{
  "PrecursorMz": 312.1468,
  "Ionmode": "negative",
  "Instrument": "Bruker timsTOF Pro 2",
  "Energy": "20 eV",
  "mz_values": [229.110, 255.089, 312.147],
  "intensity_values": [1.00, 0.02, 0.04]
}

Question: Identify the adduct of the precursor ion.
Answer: [M-H]-
Question: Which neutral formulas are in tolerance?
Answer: C16H19N5O2 (+0.6 ppm), C11H22F3N5S (-2.3 ppm), C12H27NO6S (-5.9 ppm); 25 CHNOPSFCl formulas within 10 ppm
Question: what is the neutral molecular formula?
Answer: C16H19N5O2
Question: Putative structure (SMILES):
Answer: O=C(NC1CC1)NC1CCN(C(=O)c2cccc3[nH]cnc23)C1
